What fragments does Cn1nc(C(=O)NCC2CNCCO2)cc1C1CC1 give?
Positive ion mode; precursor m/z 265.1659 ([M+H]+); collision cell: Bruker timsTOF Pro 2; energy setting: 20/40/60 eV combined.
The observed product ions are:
Peak m/z, RelativeIntensity
80.050, 0.15
81.046, 0.04
82.066, 0.03
94.065, 0.04
100.076, 0.38
123.092, 0.04
149.072, 0.92
265.167, 1.00
